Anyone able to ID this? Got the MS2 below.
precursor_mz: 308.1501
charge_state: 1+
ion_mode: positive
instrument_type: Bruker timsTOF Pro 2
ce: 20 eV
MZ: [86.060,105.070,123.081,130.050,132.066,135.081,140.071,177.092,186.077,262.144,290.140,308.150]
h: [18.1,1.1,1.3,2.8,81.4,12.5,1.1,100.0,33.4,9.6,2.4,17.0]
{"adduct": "[M+H]+", "neutral_mass": "307.1420", "precursor_ion": "C16H22NO5+", "fragments": "186.077 C8H12NO4+; 177.092 C11H13O2+; 132.066 C5H10NO3+", "formula": "C16H21NO5", "rdbe": "7", "groups": "carboxylic acid; amide; benzene ring; morpholine", "name": "4-[3-(2,3-dimethylphenoxy)propanoyl]morpholine-3-carboxylic acid", "smiles": "Cc1cccc(OCCC(=O)N2CCOCC2C(=O)O)c1C"}
